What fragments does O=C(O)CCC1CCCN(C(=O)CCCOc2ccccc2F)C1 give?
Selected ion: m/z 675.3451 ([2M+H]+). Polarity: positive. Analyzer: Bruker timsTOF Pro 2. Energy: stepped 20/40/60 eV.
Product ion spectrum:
* 140.107 ... 165 (C8H14NO+)
* 158.119 ... 75 (C8H16NO2+)
* 181.066 ... 33 (C10H10FO2+)
* 226.145 ... 327
* 338.177 ... 1000 (C18H25FNO4+)
